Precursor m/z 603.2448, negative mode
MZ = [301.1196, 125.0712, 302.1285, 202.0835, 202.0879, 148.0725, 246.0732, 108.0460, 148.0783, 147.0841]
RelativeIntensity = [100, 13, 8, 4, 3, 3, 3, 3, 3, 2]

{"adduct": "[2M-H]-", "formula": "C16H18N2O4", "groups": "carboxylic acid; amide; benzene ring", "smiles": "O=C(O)c1ccc(CCC(=O)NCc2cc(CC)no2)cc1", "instrument": "Bruker timsTOF Pro 2", "collision_energy": "40 eV", "ccs": "212.8"}
